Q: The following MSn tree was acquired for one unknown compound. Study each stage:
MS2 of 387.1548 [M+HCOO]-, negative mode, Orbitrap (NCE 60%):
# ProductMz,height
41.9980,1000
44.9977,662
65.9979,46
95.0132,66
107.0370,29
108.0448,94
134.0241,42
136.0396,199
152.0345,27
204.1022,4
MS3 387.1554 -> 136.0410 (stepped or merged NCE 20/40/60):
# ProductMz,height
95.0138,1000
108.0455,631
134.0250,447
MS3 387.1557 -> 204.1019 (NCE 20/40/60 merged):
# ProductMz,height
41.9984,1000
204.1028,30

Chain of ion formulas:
C20H23N2O6- -(C13H17NO4)-> C7H6NO2-
C20H23N2O6- -(C8H9NO4)-> C12H14NO2-
Molecular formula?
C19H22N2O4
Give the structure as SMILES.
CC(O)(CCc1ccccc1)CNC(=O)Nc1ccc2c(c1)OCO2
